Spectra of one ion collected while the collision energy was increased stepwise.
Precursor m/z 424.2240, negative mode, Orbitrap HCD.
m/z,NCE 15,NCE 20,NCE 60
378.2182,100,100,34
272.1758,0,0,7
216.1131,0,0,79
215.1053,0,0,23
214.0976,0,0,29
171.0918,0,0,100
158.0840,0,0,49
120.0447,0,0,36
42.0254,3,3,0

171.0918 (C11H11N2-) becomes the base peak at high energy, while 378.2182 (C23H28N3O2-) holds that role at low energy.
1. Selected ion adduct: [M+HCOO]-
2. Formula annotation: C23H29N3O2
3. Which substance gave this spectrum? N-[(4-BUTOXYPHENYL)METHYL]-3-(2-ETHYL-1H-1,3-BENZODIAZOL-5-YL)PROPANAMIDE
4. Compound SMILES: CCCCOc1ccc(CNC(=O)CCc2ccc3nc(CC)[nH]c3c2)cc1
